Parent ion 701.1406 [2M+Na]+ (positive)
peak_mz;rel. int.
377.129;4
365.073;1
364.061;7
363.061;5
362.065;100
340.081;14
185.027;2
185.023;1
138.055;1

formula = C13H16F3NO4S
smiles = COc1ccc(C)cc1S(=O)(=O)N1CCC(O)(C(F)(F)F)C1
name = 1-(2-methoxy-5-methylbenzenesulfonyl)-3-(trifluoromethyl)pyrrolidin-3-ol
instrument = Bruker timsTOF Pro 2
collision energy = 20/40/60 eV combined
ccs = 246.4
